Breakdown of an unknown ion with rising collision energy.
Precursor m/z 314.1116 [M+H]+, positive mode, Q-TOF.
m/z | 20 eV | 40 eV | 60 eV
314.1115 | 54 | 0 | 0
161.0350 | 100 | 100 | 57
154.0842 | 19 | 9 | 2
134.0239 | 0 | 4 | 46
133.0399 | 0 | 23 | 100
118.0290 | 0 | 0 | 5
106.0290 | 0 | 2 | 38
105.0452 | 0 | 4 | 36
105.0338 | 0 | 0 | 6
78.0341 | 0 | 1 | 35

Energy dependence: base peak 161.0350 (C8H5N2O2+) at low CE -> 133.0399 (C7H5N2O+) at high CE.
1. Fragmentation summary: 161.0350 C8H5N2O2+, 154.0842 C6H11F3N+, 133.0399 C7H5N2O+, 105.0452 C6H5N2+, 78.0341 C5H4N+
2. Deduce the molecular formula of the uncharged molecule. C14H14F3N3O2
3. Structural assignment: c1(-c2ccoc2)n[nH]cc1C(=O)N1CC(C)(CC(F)(F)F)C1
